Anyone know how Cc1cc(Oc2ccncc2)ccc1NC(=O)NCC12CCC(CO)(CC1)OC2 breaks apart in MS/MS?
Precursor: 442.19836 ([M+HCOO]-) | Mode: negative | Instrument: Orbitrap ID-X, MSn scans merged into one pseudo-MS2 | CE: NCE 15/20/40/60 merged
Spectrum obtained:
44.99770:0.05
94.02991:0.05
120.04507:0.04
121.05302:0.16
157.07656:0.04
184.06353:0.08
199.08734:1.00
396.19266:0.65
